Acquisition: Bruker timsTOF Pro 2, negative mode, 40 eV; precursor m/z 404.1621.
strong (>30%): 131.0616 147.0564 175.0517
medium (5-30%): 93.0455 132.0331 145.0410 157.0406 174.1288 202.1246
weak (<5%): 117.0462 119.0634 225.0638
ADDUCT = [M-H]-
FORMULA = C23H23N3O4
RDBE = 14
GROUPS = ester, lactam, benzene ring, pyridine, pyrimidine
SMILES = c12ccccn1c(=O)cc(COC(=O)C1CCN(c3ccc(C(C)C)cc3)C1=O)n2
